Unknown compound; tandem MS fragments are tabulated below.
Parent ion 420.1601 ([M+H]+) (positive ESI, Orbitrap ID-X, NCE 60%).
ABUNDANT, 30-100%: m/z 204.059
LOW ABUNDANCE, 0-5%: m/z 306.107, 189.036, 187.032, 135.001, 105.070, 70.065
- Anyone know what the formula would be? C21H21N7OS
- Which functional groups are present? amide; benzene ring; pyrrolidine; thiophene; pyrimidine
- Candidate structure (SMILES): O=C(NCc1cccc(Cn2cncn2)c1)C1CCCN1c1ncnc2sccc12
